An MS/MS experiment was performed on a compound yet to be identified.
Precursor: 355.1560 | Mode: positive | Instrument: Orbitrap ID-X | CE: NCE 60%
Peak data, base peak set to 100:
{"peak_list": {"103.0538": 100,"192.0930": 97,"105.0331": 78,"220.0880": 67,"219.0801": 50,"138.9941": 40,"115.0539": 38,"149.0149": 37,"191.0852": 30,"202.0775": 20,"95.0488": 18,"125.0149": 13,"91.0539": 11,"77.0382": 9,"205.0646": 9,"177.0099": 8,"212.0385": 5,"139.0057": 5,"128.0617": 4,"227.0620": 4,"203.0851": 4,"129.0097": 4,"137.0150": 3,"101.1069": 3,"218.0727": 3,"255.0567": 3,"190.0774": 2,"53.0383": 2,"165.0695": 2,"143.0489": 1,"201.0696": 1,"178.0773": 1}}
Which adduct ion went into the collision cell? [M+H]+. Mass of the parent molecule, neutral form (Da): 354.1499. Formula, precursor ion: C21H24ClN2O+. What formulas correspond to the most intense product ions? 220.0880 C13H15ClN+, 219.0801 C16H11O+, 192.0930 C15H12+, 105.0331 C7H5O+, 103.0538 C8H7+. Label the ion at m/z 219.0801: C16H11O+. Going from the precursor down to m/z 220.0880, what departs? C8H9NO. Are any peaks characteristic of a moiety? 125.0149 = chlorobenzyl. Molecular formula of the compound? C21H23ClN2O. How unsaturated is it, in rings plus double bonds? 11. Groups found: tertiary amine; benzene ring; piperazine; aryl chloride. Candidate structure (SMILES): c1cc(Cl)cc2c1C(N1CCN(C)CC1)=C(c1ccccc1)CCO2.
